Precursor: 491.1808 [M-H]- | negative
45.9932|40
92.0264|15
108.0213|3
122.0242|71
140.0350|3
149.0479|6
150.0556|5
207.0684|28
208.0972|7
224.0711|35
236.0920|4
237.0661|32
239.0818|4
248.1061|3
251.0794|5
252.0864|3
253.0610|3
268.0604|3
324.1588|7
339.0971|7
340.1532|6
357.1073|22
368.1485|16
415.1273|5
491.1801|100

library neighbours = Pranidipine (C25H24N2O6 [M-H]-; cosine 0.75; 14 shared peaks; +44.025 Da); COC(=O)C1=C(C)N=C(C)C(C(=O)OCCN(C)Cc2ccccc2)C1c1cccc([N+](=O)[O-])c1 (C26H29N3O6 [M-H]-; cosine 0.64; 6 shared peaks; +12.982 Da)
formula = C27H28N2O7
class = Organoheterocyclic compounds > Pyridines and derivatives > Hydropyridines
groups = ester; methoxy; nitro; benzene ring
smiles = COCCOC(=O)C1=C(C)NC(C)=C(C(=O)OCC=Cc2ccccc2)C1c1cccc([N+](=O)[O-])c1
name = cilnidipine
instrument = Orbitrap ID-X, MSn scans merged into one pseudo-MS2
collision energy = merged NCE 20/30/40/60
